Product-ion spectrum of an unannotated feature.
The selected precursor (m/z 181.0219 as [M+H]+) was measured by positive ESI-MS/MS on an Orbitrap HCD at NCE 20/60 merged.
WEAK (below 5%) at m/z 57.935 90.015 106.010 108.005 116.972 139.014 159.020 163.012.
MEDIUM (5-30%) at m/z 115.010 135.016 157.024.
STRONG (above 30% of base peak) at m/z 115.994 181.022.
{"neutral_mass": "180.0147", "precursor_ion": "C5H4F3N2O2+", "fragments": "135.016 C4H2F3N2+; 115.010 C4HF2N2+", "neutral_losses": "CH2O2 (formic acid (or H2O + CO)) to 135.016", "formula": "C5H3F3N2O2", "rdbe": "4", "groups": "carboxylic acid, imidazole, trifluoromethyl", "smiles": "O=C(O)c1nc[nH]c1C(F)(F)F"}
